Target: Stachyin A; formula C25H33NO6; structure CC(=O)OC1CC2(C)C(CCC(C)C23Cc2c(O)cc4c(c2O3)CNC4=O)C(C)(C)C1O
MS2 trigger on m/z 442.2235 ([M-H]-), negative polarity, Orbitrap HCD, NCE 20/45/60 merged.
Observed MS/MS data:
{"peak_list": {"59.0135": [112, "C2H3O2-"], "148.0402": [399, "C8H6NO2-"], "176.0350": [313, "C9H6NO3-"], "177.0430": [950, "C9H7NO3-"], "356.2217": [157, "C22H30NO3-"], "382.2007": [577, "C23H28NO4-"], "400.2112": [457, "C23H30NO5-"], "442.2216": [1000, "C25H32NO6-"]}}
